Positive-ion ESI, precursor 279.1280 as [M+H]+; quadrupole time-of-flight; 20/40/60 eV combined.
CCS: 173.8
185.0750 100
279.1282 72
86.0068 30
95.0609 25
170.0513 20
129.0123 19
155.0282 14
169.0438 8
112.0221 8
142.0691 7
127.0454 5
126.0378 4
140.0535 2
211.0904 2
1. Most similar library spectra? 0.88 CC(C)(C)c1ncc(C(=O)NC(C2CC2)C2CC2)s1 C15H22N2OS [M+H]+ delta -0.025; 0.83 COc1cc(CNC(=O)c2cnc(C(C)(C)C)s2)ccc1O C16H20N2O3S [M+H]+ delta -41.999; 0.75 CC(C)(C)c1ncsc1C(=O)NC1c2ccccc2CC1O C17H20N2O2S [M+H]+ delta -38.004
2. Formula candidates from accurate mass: C13H18N4OS (+2.1 ppm), C8H13F3N8 (-2.9 ppm), C12H20ClFN2O2 (+3.6 ppm), C10H16F6N2 (-3.8 ppm), C15H16F2N2O (-8.4 ppm); 21 CHNOPSFCl formulas within 10 ppm
3. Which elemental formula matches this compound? C13H18N4OS
4. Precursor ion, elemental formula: C13H19N4OS+
5. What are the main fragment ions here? 185.0750 C8H13N2OS+, 170.0513 C7H10N2OS+, 169.0438 C7H9N2OS+, 155.0282 C6H7N2OS+, 142.0691 C7H12NS+, 129.0123 C4H5N2OS+, 95.0609 C5H7N2+, 86.0068 C3H4NS+
6. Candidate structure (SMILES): CC(NC(=O)c1cnc(C(C)(C)C)s1)c1cn[nH]c1
